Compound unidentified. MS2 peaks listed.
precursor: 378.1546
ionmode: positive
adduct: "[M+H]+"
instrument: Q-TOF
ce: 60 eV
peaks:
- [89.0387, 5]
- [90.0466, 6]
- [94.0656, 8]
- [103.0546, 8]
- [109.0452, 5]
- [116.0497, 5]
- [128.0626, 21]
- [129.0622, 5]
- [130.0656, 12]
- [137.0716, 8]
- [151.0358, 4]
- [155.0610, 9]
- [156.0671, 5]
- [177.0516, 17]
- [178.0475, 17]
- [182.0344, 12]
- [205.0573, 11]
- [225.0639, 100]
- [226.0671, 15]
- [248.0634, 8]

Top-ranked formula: C18H18F3N5O
Translate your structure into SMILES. N#CC1CCN(C(=O)NCc2ccc(-n3ccc(C(F)(F)F)n3)cc2)CC1
